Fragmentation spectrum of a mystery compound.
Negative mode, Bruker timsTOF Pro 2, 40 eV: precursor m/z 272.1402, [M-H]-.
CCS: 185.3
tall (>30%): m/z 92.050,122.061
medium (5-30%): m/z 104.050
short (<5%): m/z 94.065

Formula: C15H19N3O2
Groups: amide, alcohol, aniline nitrogen, benzene ring
Smiles: N(Cc1ccc(C(=O)N(C)C)[nH]1)c1cccc(CO)c1
